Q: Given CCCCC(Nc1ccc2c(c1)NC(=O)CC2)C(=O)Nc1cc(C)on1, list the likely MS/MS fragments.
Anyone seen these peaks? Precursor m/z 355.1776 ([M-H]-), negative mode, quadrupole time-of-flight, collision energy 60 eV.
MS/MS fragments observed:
82.018 47
82.030 20
96.021 12
96.032 16
97.041 100
118.066 8
119.061 24
144.046 10
144.056 11
145.053 8
146.061 10
161.072 8
171.055 42
185.072 47
186.068 22
229.135 35
CCS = 200.1
